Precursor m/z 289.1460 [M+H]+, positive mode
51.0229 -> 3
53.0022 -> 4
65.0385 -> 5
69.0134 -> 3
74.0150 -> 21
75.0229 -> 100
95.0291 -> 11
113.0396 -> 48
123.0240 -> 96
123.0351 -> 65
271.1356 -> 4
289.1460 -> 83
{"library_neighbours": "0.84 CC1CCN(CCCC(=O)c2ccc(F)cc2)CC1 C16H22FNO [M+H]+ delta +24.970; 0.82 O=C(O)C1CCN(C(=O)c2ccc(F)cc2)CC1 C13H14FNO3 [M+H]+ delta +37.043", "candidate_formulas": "C15H17FN4O (+0.3 ppm), C17H21ClN2 (-2.1 ppm), C10H17F5N4 (+4.8 ppm); 11 CHNOPSFCl formulas within 5 ppm", "formula": "C15H17FN4O", "neutral_losses": "H2O (water) to 271.1356", "rdbe": "9", "smiles": "Cn1ccnc1N1CCN(C(=O)c2ccc(F)cc2)CC1", "instrument": "Orbitrap ID-X, MSn scans merged into one pseudo-MS2", "collision_energy": "merged NCE 20/40/45/60"}
